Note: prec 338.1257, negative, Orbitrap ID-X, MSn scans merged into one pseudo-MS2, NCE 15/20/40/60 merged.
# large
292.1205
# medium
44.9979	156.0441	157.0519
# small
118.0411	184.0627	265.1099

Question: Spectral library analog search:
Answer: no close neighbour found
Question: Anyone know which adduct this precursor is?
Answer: [M+HCOO]-
Question: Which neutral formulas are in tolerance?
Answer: C16H15N5O (-0.6 ppm), C16H23NS2 (+1.0 ppm), C11H15F4N5 (+3.9 ppm), C15H19NO5 (+4.0 ppm), C13H16FN5O2 (-4.5 ppm); 12 CHNOPSFCl formulas within 5 ppm
Question: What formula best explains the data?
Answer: C16H15N5O
Question: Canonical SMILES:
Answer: c1nn(-c2ncccc2C#N)cc1NC(=O)C1=C(C)CCC1
